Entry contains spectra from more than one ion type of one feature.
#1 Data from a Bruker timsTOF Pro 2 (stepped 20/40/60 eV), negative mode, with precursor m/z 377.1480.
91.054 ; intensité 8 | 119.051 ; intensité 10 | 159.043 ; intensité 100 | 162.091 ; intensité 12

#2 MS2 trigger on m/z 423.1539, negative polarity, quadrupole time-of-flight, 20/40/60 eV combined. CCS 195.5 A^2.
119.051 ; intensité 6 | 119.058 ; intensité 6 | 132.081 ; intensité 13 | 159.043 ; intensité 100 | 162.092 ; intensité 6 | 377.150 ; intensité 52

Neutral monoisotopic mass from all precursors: 378.1553 from 377.1480 as [M-H]-, 378.1557 from 423.1539 as [M+HCOO]-.
1. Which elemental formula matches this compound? C20H21F3N2O2
2. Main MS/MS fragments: from the [M-H]- precursor, 162.091 C10H12NO-, 159.043 C8H6F3-, 119.051 C8H7O-, 91.054 C7H7-
3. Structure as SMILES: O=C(NCCc1ccccc1C(F)(F)F)N1CCOC(c2ccccc2)C1
